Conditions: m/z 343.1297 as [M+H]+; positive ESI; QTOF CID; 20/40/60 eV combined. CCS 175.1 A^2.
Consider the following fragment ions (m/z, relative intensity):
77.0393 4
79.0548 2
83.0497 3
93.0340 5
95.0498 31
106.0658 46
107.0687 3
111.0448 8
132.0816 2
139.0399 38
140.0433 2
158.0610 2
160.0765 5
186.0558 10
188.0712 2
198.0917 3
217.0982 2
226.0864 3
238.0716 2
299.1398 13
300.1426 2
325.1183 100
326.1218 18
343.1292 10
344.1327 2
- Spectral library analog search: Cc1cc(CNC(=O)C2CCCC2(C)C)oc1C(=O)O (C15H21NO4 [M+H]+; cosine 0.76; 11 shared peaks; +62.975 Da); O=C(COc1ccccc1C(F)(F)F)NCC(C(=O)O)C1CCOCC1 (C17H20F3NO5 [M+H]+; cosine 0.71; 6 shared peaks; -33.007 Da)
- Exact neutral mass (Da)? 342.1216
- Possible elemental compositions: C18H18N2O5 (+2.5 ppm), C14H24ClFO6 (-6.2 ppm), C11H20F6N2OS (+6.9 ppm); 74 CHNOPSFCl formulas within 10 ppm
- what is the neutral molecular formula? C18H18N2O5
- Note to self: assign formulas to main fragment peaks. 325.1183 C18H17N2O4+, 299.1398 C17H19N2O3+, 139.0399 C7H7O3+, 106.0658 C7H8N+, 95.0498 C6H7O+
- Losses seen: H2O (water) to 325.1183; CO2 (carbon dioxide) to 299.1398
- Suggested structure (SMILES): Cc1cc(CNC(=O)C2CC(=O)N(c3ccccc3)C2)oc1C(=O)O
- Compound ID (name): 3-methyl-5-{[(5-oxo-1-phenylpyrrolidin-3-yl)formamido]methyl}furan-2-carboxylic acid
